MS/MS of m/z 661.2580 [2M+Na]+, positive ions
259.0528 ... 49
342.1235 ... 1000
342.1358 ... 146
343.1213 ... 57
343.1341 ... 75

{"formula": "C16H21N3O2S", "rdbe": "8", "instrument": "Bruker timsTOF Pro 2", "collision_energy": "20 eV", "ccs": "262.0"}
